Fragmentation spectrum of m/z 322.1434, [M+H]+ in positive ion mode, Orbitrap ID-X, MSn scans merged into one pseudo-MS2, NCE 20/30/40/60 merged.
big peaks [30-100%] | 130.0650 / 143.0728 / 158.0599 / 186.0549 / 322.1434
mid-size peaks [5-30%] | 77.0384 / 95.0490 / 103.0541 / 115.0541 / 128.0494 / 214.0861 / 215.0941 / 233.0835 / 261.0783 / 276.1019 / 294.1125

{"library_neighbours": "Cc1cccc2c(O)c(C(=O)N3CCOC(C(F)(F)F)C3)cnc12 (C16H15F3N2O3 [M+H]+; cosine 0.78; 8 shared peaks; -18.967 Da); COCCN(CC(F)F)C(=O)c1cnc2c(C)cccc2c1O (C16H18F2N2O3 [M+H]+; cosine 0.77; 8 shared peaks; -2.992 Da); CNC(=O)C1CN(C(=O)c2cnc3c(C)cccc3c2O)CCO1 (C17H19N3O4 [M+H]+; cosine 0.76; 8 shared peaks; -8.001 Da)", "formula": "C20H19NO3", "groups": "ester; benzene ring; pyridine", "name": "ethyl 2-[(2-methylphenoxy)methyl]quinoline-3-carboxylate", "smiles": "CCOC(=O)c1cc2ccccc2nc1COc1ccccc1C"}
